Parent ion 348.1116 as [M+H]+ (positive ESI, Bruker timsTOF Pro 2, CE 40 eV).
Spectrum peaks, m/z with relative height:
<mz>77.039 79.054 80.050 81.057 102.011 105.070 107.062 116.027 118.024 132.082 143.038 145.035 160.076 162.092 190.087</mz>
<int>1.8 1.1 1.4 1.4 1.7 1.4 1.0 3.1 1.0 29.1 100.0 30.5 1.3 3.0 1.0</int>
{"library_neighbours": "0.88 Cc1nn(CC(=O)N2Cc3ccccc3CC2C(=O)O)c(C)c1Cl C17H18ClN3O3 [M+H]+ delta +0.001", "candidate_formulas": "C14H21NO7S (+1.3 ppm), C17H18ClN3O3 (+1.9 ppm), C12H24ClFNO5P (-6.2 ppm); 83 CHNOPSFCl formulas within 10 ppm", "formula": "C17H18ClN3O3", "rdbe": "10", "smiles": "Cc1nn(CC(=O)N2CCc3ccccc3C2C(=O)O)c(C)c1Cl"}
